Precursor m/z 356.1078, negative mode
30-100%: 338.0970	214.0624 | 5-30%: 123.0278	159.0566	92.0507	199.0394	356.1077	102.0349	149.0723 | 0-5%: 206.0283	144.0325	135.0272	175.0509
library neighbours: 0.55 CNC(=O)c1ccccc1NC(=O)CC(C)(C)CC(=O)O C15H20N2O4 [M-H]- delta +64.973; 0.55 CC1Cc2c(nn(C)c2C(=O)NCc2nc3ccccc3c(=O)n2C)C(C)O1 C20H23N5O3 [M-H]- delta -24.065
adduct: [M-H]-
formula: C18H19N3O3S
smiles: CNC(=O)c1ccccc1NC(=O)CNC(=O)c1cc2c(s1)CCC2
instrument: Bruker timsTOF Pro 2
collision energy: stepped 20/40/60 eV
ccs: 194.8
